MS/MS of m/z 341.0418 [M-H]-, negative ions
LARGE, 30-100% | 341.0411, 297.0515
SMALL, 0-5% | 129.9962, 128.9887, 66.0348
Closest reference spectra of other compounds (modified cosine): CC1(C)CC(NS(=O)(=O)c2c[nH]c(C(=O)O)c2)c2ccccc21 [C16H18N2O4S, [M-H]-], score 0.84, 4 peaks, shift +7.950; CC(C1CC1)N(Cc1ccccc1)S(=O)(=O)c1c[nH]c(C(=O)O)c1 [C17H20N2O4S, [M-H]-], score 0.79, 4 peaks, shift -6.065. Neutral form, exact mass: 342.0486. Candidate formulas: C11H7N10O2P (-0.1 ppm), C14H12F2N2O4S (+1.4 ppm), C9H7F5N6O3 (-2.6 ppm), C11H11ClN6O5 (+3.3 ppm); 128 CHNOPSFCl formulas within 10 ppm. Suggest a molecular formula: C14H12F2N2O4S. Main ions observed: 297.0515 C13H11F2N2O2S-. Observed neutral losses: CO2 (carbon dioxide) to 297.0515. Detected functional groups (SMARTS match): carboxylic acid; sulfonamide; benzene ring. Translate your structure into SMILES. O=C(O)c1cc(S(=O)(=O)N2Cc3ccccc3C(F)(F)C2)c[nH]1. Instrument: Bruker timsTOF Pro 2. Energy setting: 20 eV. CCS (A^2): 253.2.
